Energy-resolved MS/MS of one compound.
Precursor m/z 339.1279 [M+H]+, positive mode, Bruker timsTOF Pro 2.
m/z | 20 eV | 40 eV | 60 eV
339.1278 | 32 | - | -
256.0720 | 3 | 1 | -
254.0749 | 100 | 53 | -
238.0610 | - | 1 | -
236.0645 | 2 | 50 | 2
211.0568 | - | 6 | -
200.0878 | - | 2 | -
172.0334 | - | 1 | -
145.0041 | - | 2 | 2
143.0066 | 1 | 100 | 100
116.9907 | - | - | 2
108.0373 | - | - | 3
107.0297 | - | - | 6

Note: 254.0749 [C13H14ClFNO+] is the top peak at low CE, replaced by 143.0066 [C7H5ClF+] once the energy is high.
{"fragments": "254.0749 C13H14ClFNO+; 236.0645 C13H12ClFN+; 143.0066 C7H5ClF+", "formula": "C17H20ClFN2O2", "smiles": "O=C(NC1CC1)C1CC2OCCC2N1Cc1cc(F)ccc1Cl"}
